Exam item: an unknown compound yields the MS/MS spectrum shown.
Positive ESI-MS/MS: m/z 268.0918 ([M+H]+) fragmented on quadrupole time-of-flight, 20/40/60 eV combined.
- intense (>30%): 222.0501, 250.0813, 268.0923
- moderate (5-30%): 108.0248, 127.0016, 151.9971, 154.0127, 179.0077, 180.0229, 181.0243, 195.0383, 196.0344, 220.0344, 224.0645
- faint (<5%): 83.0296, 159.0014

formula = C12H14FN3OS
smiles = CCN(CCO)c1ncc(F)c(-c2ccsc2)n1
